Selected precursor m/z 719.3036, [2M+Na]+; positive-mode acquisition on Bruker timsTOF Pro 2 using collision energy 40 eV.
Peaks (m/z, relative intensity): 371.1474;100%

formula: C20H20N4O2
precursor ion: C40H40N8NaO4+
rdbe: 13
